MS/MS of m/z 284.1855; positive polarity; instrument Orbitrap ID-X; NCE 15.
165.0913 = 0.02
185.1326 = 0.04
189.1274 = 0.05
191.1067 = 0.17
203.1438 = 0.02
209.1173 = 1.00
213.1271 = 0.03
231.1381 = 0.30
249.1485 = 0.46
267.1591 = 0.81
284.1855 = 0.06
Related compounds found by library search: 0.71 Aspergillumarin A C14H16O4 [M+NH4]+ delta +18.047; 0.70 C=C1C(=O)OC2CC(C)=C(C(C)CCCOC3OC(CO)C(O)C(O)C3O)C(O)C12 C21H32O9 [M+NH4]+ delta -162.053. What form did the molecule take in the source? [M+NH4]+. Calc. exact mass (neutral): 266.1518. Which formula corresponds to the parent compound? C15H22O4. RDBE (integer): 5. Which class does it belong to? Organooxygen compounds / Alcohols and polyols. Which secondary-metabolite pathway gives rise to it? Terpenoids; Sesquiterpenoids; Iphionane sesquiterpenoids. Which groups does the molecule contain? carboxylic acid, ketone, alcohol. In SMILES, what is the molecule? C=C(C(=O)O)C1CCC2(C)CCC(O)C2(C(C)=O)C1. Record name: Cyperanic acid.
